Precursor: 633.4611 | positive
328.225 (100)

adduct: [2M+Na]+
formula: C19H31NO2
fragments: 328.225 C19H31NNaO2+
instrument: Bruker timsTOF Pro 2
collision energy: 40 eV
ccs: 257.4
